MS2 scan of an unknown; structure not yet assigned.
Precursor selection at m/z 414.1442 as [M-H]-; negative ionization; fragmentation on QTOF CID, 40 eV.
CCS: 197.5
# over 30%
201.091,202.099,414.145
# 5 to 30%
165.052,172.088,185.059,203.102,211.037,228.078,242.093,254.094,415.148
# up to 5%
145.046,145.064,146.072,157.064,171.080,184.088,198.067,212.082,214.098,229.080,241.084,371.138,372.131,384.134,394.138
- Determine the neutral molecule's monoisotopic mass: 415.1508
- Major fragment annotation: 254.094 C14H12N3O2-, 228.078 C12H10N3O2-, 211.037 C11H6F3O-, 202.099 C11H12N3O-, 172.088 C10H10N3-
- Suggest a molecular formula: C22H20F3N3O2
- Structure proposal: O=C(Nc1ccc2[nH]c(C3CCCO3)nc2c1)C1CC1c1ccc(C(F)(F)F)cc1
